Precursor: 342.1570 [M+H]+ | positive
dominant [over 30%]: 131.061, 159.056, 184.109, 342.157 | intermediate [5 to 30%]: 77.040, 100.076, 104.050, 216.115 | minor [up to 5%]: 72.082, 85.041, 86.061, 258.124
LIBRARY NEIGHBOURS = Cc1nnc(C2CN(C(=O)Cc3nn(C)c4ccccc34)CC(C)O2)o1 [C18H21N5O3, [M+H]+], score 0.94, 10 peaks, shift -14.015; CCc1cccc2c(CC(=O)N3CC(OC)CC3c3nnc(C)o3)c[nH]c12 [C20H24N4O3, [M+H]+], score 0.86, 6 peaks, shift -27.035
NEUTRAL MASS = 341.1488
FORMULA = C17H19N5O3
DIAGNOSTIC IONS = 100.076 = methylene-morpholinium; 77.040 = phenyl
RDBE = 11
GROUPS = amide; benzene ring; morpholine; pyrazole
SMILES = Cc1nnc(C2CN(C(=O)Cc3n[nH]c4ccccc34)CC(C)O2)o1
INSTRUMENT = Bruker timsTOF Pro 2
COLLISION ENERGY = stepped 20/40/60 eV
CCS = 176.8
